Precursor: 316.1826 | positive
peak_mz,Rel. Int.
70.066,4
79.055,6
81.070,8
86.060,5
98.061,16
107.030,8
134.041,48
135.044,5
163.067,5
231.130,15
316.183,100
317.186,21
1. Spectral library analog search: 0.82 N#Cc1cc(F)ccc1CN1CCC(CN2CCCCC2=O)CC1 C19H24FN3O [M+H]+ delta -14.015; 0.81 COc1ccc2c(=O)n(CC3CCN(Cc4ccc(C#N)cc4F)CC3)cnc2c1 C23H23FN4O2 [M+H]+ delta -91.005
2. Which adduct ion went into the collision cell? [M+H]+
3. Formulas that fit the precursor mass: C15H23F2N3O2 (-1.6 ppm), C18H22FN3O (+2.0 ppm), C13H22F5N3 (+6.1 ppm), C11H27FN3O4P (+9.5 ppm); 22 CHNOPSFCl formulas within 10 ppm
4. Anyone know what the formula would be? C18H22FN3O
5. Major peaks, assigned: 231.130 C14H16FN2+; 134.041 C8H5FN+; 98.061 C5H8NO+
6. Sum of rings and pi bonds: 9
7. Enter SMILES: N#Cc1ccc(CN2CCCCC2CN2CCCC2=O)cc1F
8. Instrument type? Bruker timsTOF Pro 2
9. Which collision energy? stepped 20/40/60 eV
10. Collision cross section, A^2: 175.8
